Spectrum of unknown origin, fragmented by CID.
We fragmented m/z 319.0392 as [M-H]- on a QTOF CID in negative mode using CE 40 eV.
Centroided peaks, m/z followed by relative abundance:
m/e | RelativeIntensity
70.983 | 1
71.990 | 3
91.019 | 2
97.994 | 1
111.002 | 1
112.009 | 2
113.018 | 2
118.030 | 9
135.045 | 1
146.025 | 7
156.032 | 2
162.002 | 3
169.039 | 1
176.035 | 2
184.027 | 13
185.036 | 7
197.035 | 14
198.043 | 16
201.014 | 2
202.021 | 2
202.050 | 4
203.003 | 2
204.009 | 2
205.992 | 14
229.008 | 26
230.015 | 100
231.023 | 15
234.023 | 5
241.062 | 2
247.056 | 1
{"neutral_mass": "320.0467", "precursor_ion": "C14H11N2O5S-", "formula": "C14H12N2O5S", "rdbe": "10", "name": "2-{[(2,3-dihydro-1,4-benzodioxin-5-yl)formamido]methyl}-1,3-thiazole-4-carboxylic acid", "smiles": "O=C(O)c1csc(CNC(=O)c2cccc3c2OCCO3)n1"}
